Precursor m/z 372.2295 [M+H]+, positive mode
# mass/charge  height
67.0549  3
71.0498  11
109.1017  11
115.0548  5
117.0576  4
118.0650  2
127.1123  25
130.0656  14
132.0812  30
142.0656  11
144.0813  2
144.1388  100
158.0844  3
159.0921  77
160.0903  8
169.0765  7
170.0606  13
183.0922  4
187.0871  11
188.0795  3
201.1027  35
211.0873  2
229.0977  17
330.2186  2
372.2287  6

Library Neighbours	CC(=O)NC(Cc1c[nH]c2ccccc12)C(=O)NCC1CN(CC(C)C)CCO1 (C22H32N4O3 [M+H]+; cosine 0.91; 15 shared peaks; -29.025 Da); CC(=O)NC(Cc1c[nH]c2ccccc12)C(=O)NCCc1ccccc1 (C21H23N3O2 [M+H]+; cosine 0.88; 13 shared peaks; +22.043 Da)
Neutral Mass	371.2209
Formula	C21H29N3O3
Fragments	201.1027 C12H13N2O+; 159.0921 C10H11N2+; 144.1388 C8H18NO+
Name	2-acetamido-3-(1H-indol-3-yl)-N-[4-(oxolan-2-yl)butan-2-yl]propanamide
Smiles	C1CCC(CCC(C)NC(=O)C(Cc2c[nH]c3ccccc23)NC(C)=O)O1
Instrument	Bruker timsTOF Pro 2
Collision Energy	20/40/60 eV combined
